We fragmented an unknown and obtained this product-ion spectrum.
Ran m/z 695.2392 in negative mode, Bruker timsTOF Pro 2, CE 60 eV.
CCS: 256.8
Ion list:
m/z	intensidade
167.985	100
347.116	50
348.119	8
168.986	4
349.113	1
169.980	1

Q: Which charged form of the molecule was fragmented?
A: [2M-H]-
Q: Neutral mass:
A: 348.1232
Q: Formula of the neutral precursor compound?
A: C14H19F3N4OS
Q: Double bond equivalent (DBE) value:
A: 6
Q: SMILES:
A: O=C(Nc1nnc(C(F)(F)F)s1)NC1CCC2CCCCC2C1
